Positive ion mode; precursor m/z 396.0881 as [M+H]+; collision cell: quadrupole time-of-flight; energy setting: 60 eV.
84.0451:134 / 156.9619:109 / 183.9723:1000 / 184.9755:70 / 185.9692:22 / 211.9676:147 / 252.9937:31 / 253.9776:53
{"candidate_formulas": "C10H19ClN9O2PS (-0.1 ppm), C13H22Cl2F3N3OS (-1.1 ppm), C18H19Cl2N3O3 (+1.2 ppm), C14H17N7O3S2 (-6.6 ppm), C20H15FN3O3P (-6.8 ppm); 171 CHNOPSFCl formulas within 10 ppm", "formula": "C18H19Cl2N3O3", "fragments": "211.9676 C9H4Cl2NO+, 183.9723 C8H4Cl2N+, 84.0451 C4H6NO+", "rdbe": "10", "smiles": "Cc1oc(-c2ccc(Cl)c(Cl)c2)nc1C(=O)NC1CCN(C(C)C)C1=O", "name": "2-(3,4-dichlorophenyl)-5-methyl-N-[2-oxo-1-(propan-2-yl)pyrrolidin-3-yl]-1,3-oxazole-4-carboxamide"}
